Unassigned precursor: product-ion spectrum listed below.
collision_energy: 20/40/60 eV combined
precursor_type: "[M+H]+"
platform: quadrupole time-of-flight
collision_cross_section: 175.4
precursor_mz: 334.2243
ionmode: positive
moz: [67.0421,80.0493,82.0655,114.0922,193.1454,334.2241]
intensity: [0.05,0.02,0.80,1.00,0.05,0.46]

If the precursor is [M+H]+, then M = 334.2243 - 1.0073 = 333.2170 Da.
Accurate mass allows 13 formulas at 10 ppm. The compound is C17H27N5O2 (+1.6 ppm, 7 rings plus double bonds).
Working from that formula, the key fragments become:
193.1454 C10H17N4+, loss of C7H11NO2
114.0922 C6H12NO+, loss of C11H16N4O
82.0655 C5H8N+, loss of C12H20N4O2
67.0421 C4H5N+, loss of C13H23N4O2
Conclusion: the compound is COC1CC(C(=O)N2CCC(N(C)c3cccnn3)CC2)N(C)C1, formula C17H27N5O2.
